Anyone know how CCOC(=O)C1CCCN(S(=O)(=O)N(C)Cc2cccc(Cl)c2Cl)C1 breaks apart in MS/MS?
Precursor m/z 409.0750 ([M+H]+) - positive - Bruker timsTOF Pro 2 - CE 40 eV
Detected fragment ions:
strong (>30%): 158.9771 164.0384
medium (5-30%): 84.0808 112.0759 192.0331 192.0696
Ion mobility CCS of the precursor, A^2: 180.1
